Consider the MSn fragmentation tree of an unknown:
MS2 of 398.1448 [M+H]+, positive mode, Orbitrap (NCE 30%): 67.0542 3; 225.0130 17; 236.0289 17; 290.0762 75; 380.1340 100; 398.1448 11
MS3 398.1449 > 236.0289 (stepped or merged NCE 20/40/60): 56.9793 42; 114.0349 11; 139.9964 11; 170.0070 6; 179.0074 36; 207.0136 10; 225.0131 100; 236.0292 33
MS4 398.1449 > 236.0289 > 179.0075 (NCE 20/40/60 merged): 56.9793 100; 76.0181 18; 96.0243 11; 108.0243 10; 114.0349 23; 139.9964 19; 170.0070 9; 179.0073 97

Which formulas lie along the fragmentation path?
C20H21FN5OS+ -(C10H14N2)-> C10H7FN3OS+ -(C2H3NO)-> C8H4FN2S+
Formula: C20H20FN5OS
Smiles: Cc1cccc(NCC2CCCN2C(=O)c2csc(-c3ncccc3F)n2)n1
